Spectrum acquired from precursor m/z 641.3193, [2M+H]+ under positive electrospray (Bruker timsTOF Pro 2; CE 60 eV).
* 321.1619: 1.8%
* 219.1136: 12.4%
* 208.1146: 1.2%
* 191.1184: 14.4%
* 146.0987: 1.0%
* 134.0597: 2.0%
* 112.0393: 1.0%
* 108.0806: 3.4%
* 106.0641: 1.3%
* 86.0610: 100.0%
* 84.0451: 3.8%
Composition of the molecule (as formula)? C17H24N2O2S. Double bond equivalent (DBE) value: 7. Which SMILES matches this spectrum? O=C(Nc1cccc(CSC2CCCC2)c1)C1COCCN1.
